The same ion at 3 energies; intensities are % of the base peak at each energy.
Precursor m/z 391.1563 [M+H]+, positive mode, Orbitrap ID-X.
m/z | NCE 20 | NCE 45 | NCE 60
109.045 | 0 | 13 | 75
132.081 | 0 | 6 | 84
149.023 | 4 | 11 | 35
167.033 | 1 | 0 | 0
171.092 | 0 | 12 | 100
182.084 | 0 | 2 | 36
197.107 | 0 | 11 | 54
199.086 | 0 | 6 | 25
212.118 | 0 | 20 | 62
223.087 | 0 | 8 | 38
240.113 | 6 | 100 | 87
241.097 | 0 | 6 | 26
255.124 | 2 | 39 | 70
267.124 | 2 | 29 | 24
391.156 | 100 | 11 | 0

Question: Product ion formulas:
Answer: 267.124 C15H15N4O+, 255.124 C14H15N4O+, 109.045 C7H6F+
Question: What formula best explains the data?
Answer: C22H19FN4O2
Question: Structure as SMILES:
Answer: Cc1ccc(-n2nc3c(=O)n(CC(=O)c4ccc(F)cc4)nc(C)c3c2C)cc1
